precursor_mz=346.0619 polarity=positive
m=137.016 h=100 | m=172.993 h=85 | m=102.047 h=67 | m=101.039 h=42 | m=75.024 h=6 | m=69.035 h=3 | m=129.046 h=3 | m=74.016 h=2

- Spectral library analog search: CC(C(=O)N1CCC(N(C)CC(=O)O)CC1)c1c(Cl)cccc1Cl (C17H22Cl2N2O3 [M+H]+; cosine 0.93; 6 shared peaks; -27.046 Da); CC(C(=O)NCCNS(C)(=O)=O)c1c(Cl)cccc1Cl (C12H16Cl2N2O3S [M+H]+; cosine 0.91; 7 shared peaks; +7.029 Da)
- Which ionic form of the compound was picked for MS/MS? [M+H]+
- Elemental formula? C15H17Cl2NO4
- Precursor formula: C15H18Cl2NO4+
- Connectivity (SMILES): O=C(O)CN(CCc1ccc(Cl)cc1Cl)C(=O)C1CCOC1
- Instrument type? Bruker timsTOF Pro 2
- Collision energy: 60 eV
- Collision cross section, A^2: 170.4
